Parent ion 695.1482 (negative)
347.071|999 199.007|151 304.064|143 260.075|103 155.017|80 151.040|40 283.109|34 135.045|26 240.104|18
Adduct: [2M-H]-
Neutral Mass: 348.0780
Formula: C16H16N2O5S
Precursor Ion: C32H31N4O10S2-
Groups: carboxylic acid, amide, sulfonamide, benzene ring
Smiles: Cc1cc(C(=O)O)ccc1S(=O)(=O)NC(C(N)=O)c1ccccc1
Instrument: Bruker timsTOF Pro 2
Collision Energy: stepped 20/40/60 eV
Ccs: 253.8
